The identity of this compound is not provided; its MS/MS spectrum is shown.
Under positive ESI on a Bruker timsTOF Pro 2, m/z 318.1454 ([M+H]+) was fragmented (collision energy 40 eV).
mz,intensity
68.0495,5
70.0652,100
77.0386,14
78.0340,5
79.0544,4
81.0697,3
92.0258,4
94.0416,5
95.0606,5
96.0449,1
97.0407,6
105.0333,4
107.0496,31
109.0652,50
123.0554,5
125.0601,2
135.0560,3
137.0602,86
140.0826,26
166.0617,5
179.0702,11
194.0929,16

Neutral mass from [M+H]+: 318.1454 - 1.0073 = 317.1381 Da.
How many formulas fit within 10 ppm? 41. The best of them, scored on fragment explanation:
C9H19N9O2S -0.4 ppm, 100%
C16H19N3O4 +1.8 ppm, 100%
C13H20FN3O5 -1.8 ppm, 100%
C14H24NO5P -3.4 ppm, 100%
Tie-break: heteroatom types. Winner C16H19N3O4 (+1.8 ppm, RDBE 9); runner-up C9H19N9O2S needs more element kinds.
Working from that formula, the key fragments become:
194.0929 C9H12N3O2+, loss of C7H8O2
179.0702 C10H11O3+, loss of C6H9N3O
140.0826 C6H10N3O+, loss of C10H10O3
137.0602 C8H9O2+, loss of C8H11N3O2
109.0652 C7H9O+, loss of C9H11N3O3
107.0496 C7H7O+, loss of C9H13N3O3
97.0407 C4H5N2O+, loss of C12H15NO3
77.0386 C6H5+, loss of C10H15N3O4; phenyl
70.0652 C4H8N+, loss of C12H12N2O4; pyrrolinium (proline/pyrrolidine immonium)
Bond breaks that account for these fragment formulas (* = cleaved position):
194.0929 *CCC(=O)N1CCCC1c1ncon1
179.0702 *C(=O)CCOc1ccc(OC)cc1
140.0826 *N1CCCC1c1ncon1
137.0602 *COc1ccc(OC)cc1
The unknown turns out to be 3-(4-methoxyphenoxy)-1-[2-(1,2,4-oxadiazol-3-yl)pyrrolidin-1-yl]propan-1-one; its formula is C16H19N3O4 and its SMILES is COc1ccc(OCCC(=O)N2CCCC2c2ncon2)cc1.
Exact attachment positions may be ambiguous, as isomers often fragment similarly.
